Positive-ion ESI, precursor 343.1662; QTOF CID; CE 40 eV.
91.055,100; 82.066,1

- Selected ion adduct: [M+H]+
- Elemental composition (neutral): C19H22N2O4
- Annotated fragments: 91.055 C7H7+
- Functional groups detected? amide, methoxy, tertiary amine, benzene ring, pyrrolidine
- Propose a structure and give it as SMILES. CC1CN(Cc2ccccc2)CC1NC(=O)c1cc(=O)c(OC)co1
